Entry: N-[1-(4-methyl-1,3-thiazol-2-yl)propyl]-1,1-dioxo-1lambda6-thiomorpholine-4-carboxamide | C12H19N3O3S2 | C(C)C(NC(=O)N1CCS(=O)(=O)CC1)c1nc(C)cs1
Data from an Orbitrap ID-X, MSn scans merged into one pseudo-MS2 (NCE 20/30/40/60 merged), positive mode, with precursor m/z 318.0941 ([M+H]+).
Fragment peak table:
major (30-100%): m/z 140.053 [C7H10NS+], 183.059 [C8H11N2OS+]
moderate (5-30%): m/z 44.979 [CHS+], 68.049 [C4H6N+], 72.003 [C3H4S+], 73.011 [C3H5S+], 112.021 [C5H6NS+]
minor (0-5%): m/z 70.995 [C3H3S+], 113.029 [C5H7NS+], 318.094 [C12H20N3O3S2+]
